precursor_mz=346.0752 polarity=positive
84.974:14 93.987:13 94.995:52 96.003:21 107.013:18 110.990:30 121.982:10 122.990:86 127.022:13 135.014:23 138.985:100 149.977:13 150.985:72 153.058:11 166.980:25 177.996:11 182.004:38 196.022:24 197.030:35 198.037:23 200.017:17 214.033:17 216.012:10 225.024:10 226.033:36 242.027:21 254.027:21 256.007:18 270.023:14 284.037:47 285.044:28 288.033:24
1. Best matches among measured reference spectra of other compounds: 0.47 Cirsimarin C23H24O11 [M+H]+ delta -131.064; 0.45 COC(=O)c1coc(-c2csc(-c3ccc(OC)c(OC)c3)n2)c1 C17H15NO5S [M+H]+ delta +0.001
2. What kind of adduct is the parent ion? [M+H]+
3. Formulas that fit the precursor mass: C9H15Cl2F2N7O (-1.1 ppm), C17H15NO5S (+2.4 ppm), C20H12ClN3O (+3.0 ppm); 94 CHNOPSFCl formulas within 10 ppm
4. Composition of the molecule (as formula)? C17H15NO5S
5. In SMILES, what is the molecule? COC(=O)c1coc(-c2csc(-c3cccc(OC)c3OC)n2)c1
6. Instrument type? Bruker timsTOF Pro 2
7. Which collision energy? 60 eV
8. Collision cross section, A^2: 177.9
